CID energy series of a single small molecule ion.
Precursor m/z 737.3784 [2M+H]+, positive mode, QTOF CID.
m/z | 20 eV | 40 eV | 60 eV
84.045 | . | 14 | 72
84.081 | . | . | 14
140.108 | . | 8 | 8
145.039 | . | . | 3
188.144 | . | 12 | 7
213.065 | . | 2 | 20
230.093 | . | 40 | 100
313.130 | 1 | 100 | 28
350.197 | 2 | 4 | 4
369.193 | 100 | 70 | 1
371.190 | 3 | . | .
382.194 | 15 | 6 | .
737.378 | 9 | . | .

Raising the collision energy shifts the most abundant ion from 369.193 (C20H25N4O3+) to 230.093 (C12H12N3O2+).
Determine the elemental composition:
C20H24N4O3
Propose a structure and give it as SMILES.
CC(C)(C)N1CC(NC(=O)c2cccc(-c3noc(C4CC4)n3)c2)CC1=O
